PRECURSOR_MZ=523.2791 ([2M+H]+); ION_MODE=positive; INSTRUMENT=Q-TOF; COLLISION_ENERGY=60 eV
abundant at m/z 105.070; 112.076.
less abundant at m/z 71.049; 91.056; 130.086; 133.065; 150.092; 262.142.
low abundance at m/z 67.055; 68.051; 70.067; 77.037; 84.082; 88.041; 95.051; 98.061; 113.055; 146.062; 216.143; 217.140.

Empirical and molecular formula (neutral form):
C15H19NO3
Major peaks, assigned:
133.065 C9H9O+; 112.076 C6H10NO+; 105.070 C8H9+; 91.056 C7H7+; 71.049 C4H7O+
Are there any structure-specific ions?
91.056 = benzyl/tropylium
Groups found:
carboxylic acid, amide, benzene ring
Putative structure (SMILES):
O=C(O)CC1CC(NC(=O)CCc2ccccc2)C1
